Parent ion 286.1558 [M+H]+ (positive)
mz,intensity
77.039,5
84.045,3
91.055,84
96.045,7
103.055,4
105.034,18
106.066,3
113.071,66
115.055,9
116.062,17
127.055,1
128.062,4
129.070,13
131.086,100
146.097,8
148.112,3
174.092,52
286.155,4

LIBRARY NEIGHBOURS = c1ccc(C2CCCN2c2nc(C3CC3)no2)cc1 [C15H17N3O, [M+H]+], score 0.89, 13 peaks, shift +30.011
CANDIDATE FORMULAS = C11H22F3N3S (-0.5 ppm), C10H25Cl2N5 (-0.6 ppm), C16H19N3O2 (+2.8 ppm), C10H21F2N3O4 (-5.2 ppm), C11H17F2N7 (-9.9 ppm); 21 CHNOPSFCl formulas within 10 ppm
FORMULA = C16H19N3O2
PRECURSOR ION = C16H20N3O2+
DIAGNOSTIC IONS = 91.055 = benzyl/tropylium; 77.039 = phenyl
SMILES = Cc1cc(CNC(=O)N2CCCC2c2ccccc2)no1
INSTRUMENT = Bruker timsTOF Pro 2
COLLISION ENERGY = stepped 20/40/60 eV
CCS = 165.2
